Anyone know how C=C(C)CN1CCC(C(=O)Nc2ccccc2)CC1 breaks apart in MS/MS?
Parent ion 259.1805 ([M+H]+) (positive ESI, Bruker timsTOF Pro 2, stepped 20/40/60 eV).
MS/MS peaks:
Mass | Relative | annotation
---: | ---: | ---:
77.038 | 4 | C6H5+
80.049 | 4 | C5H6N+
82.065 | 27 | C5H8N+
84.081 | 3 | C5H10N+
92.050 | 3 | C6H6N+
93.057 | 2 | C6H7N+
94.065 | 6 | C6H8N+
108.081 | 4 | C7H10N+
110.060 | 3 | C6H8NO+
133.089 | 3 | C9H11N+
136.113 | 5 | C9H14N+
138.128 | 15 | C9H16N+
144.081 | 3 | C10H10N+
148.112 | 5 | C10H14N+
166.123 | 100 | C10H16NO+
259.181 | 78 | C16H23N2O+
Ion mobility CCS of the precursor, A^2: 164.3
